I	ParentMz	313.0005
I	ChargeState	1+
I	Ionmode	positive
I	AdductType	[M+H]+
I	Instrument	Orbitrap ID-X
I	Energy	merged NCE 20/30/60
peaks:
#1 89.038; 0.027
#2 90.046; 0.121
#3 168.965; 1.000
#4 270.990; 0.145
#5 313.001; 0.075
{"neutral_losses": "C2H2O (ketene) to 270.990", "formula": "C12H13BrN2OS", "groups": "amide, thioether, benzene ring, aryl bromide", "smiles": "CC(=O)N1CCN=C1SCc1ccc(Br)cc1"}
